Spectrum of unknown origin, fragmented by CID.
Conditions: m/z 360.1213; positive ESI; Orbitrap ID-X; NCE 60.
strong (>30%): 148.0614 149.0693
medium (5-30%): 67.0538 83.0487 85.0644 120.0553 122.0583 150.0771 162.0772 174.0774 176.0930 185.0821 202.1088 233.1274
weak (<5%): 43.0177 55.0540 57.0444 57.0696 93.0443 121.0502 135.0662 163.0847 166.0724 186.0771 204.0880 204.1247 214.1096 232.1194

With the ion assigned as [M+H]+, the free molecule has mass 360.1213 - 1.0073 = 359.1140.
Taking C17H18ClN5O2 from the 45 candidates at 5 ppm (-2.4 ppm error, RDBE 11).
Proposed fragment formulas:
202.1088 C10H12N5+, loss of C7H7ClO2
185.0821 C10H9N4+, loss of C7H10ClNO2
176.0930 C8H10N5+, loss of C9H9ClO2
174.0774 C8H8N5+, loss of C9H11ClO2
162.0772 C7H8N5+, loss of C10H11ClO2
150.0771 C6H8N5+, loss of C11H11ClO2
149.0693 C6H7N5+, loss of C11H12ClO2
148.0614 C6H6N5+, loss of C11H13ClO2
67.0538 C5H7+, loss of C12H12ClN5O2
Proposed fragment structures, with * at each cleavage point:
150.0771 *Cc1nn(*)c2ncnc(N)c12
149.0693 *Cc1nn(*)c2ncnc(N)c12
148.0614 *Cc1nn(*)c2ncnc(N)c12
Structural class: Organoheterocyclic compounds > Pyrazolopyrimidines > Pyrazolo3,4-dpyrimidines
Best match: c1(Cl)cccc(OCc2nn(C3CCOCC3)c3ncnc(N)c23)c1 [C17H18ClN5O2]
